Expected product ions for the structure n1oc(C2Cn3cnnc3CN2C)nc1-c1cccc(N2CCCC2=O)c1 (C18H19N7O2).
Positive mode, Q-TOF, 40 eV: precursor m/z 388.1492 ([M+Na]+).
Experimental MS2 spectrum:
strong (>30%): 159.0649 388.1497
medium (5-30%): 224.0804
Collision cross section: 186.7
